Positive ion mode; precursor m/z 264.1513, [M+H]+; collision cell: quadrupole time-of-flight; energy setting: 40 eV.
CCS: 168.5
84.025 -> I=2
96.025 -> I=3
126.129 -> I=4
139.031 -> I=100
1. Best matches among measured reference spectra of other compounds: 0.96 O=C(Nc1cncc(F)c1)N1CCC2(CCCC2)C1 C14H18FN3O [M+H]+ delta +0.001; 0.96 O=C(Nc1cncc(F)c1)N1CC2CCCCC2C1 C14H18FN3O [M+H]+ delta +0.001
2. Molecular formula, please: C14H18FN3O
3. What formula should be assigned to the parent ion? C14H19FN3O+
4. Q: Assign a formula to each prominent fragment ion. 139.031 C6H4FN2O+; 126.129 C8H16N+; 96.025 C5H3FN+
5. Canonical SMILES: O=C(Nc1cncc(F)c1)N1CCC(C2CCC2)C1
